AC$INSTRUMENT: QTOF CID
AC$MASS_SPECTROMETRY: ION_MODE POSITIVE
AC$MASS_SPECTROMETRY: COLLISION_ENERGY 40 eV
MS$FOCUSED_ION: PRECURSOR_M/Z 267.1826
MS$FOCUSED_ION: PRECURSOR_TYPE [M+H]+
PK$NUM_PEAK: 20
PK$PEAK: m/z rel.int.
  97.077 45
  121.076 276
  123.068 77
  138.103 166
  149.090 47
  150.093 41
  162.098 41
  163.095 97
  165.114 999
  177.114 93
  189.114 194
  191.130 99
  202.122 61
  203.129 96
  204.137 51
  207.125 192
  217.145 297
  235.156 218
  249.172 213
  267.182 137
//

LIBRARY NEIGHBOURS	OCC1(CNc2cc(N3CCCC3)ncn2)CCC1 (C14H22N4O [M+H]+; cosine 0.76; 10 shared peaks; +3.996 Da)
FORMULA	C13H22N4O2
PRECURSOR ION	C13H23N4O2+
NEUTRAL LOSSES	H2O (water) to 249.172, CH4O (methanol) to 235.156
SMILES	COCCC(CO)Nc1cc(N2CCCC2)ncn1
